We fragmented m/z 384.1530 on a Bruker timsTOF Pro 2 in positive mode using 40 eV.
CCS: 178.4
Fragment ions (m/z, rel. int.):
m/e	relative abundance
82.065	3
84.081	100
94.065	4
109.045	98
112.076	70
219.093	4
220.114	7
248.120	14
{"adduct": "[M+H]+", "fragments": "112.076 C6H10NO+, 109.045 C7H6F+, 84.081 C5H10N+", "formula": "C21H19F2N3O2", "rdbe": "13", "groups": "amide; benzene ring; piperidine; aryl fluoride", "smiles": "O=C(Cc1ccccc1F)N1CCCC(c2nc(-c3ccc(F)cc3)no2)C1"}
